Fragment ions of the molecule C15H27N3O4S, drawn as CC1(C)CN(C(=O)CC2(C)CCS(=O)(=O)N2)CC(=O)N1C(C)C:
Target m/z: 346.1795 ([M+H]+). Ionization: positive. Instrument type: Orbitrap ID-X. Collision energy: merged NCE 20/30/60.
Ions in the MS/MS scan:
84.080;100
126.091;10
134.027;24
154.086;60
171.149;21
213.160;24
287.106;18
346.179;28
